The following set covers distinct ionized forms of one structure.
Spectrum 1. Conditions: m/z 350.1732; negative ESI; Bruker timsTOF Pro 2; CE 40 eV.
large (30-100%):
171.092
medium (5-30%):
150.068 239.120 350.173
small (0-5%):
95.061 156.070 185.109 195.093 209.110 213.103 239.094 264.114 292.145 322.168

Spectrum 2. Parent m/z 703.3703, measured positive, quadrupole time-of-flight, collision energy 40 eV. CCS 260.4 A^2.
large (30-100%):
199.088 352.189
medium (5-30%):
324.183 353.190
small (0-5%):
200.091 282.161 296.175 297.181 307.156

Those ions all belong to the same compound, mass 351.1805 from 350.1732 as [M-H]-; 351.1815 from 703.3703 as [2M+H]+.
{"formula": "C18H21N7O", "fragments": "from the [M-H]- precursor, 239.120 C15H15N2O-, 239.094 C13H11N4O-, 171.092 C11H11N2-, 95.061 C5H7N2-", "smiles": "c1(C(=O)N2CCCC(c3nnn[nH]3)C2)ccc(-n2nc(C)cc2C)cc1"}
